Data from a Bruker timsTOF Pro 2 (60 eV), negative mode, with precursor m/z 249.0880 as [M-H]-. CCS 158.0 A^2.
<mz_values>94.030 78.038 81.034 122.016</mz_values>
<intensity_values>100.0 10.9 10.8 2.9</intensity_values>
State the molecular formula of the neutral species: C12H14N2O4. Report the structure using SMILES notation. O=C(O)C1CCN(C(=O)Cn2ccccc2=O)C1.
